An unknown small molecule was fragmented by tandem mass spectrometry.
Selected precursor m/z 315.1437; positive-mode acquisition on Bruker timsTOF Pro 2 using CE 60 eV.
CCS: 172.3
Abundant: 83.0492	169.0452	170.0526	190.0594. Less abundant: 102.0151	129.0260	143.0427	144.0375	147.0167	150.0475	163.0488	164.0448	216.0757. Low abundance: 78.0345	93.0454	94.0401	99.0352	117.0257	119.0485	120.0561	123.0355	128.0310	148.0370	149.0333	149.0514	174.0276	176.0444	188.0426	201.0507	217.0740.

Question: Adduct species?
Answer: [M+H]+
Question: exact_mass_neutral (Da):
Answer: 314.1354
Question: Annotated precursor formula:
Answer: C14H18F3N4O+
Question: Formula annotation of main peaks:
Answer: 216.0757 C9H9F3N3+; 190.0594 C7H7F3N3+; 176.0444 C6H5F3N3+; 170.0526 C7H6F2N3+; 164.0448 C5H5F3N3+; 147.0167 C5H2F3N2+; 129.0260 C5H3F2N2+; 83.0492 C5H7O+
Question: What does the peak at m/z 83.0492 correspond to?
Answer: C5H7O+
Question: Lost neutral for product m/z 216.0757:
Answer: C5H9NO
Question: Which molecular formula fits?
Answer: C14H17F3N4O
Question: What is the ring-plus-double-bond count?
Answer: 7
Question: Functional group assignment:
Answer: amide; piperazine; pyrimidine; trifluoromethyl
Question: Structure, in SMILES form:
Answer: CC1CC1C(=O)N1CCN(c2nccc(C(F)(F)F)n2)CC1
